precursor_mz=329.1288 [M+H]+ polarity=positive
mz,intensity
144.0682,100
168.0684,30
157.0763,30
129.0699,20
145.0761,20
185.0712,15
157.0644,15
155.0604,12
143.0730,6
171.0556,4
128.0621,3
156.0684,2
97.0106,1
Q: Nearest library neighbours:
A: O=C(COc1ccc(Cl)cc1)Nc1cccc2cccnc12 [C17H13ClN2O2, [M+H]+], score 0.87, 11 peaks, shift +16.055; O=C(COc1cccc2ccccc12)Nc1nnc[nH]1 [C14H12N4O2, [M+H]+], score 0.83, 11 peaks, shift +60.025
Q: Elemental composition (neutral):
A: C21H16N2O2
Q: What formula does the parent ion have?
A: C21H17N2O2+
Q: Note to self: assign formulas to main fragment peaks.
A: 168.0684 C11H8N2+; 157.0763 C10H9N2+; 145.0761 C9H9N2+; 144.0682 C9H8N2+; 129.0699 C10H9+
Q: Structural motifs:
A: amide; benzene ring; pyridine
Q: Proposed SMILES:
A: O=C(COc1cccc2ccccc12)Nc1cccc2cccnc12
Q: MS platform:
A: Orbitrap ID-X
Q: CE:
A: NCE 60%
